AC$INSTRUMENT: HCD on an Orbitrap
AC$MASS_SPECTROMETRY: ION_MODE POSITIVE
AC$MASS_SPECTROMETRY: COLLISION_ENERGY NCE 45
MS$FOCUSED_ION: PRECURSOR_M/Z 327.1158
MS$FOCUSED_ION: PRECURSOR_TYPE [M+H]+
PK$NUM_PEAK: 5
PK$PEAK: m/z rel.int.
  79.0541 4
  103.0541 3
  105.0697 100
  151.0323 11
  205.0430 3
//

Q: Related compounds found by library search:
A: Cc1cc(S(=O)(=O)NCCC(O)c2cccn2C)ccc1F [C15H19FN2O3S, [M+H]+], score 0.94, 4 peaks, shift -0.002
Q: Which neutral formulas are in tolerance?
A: C18H18N2O2S (-1.2 ppm), C10H20ClFN6OS (-2.0 ppm), C20H19ClO2 (+3.6 ppm); 33 CHNOPSFCl formulas within 5 ppm
Q: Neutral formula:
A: C18H18N2O2S
Q: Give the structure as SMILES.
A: O=C(O)CCn1c(SCCc2ccccc2)nc2ccccc21
